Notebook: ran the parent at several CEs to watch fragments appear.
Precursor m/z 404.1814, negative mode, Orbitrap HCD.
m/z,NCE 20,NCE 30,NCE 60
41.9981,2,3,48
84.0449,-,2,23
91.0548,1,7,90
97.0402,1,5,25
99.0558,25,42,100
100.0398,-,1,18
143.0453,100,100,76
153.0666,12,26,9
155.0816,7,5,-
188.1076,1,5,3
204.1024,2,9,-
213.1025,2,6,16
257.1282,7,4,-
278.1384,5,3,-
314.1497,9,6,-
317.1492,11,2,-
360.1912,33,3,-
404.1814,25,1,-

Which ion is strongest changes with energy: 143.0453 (C5H7N2O3-) at the low end, 99.0558 (C4H7N2O-) at the high end.
Anyone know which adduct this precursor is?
[M-H]-
Formula:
C20H27N3O6
Structure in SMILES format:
CCOC(=O)C(CCc1ccccc1)NC(C)C(=O)N1C(=O)N(C)CC1C(=O)O
Identified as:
imidapril
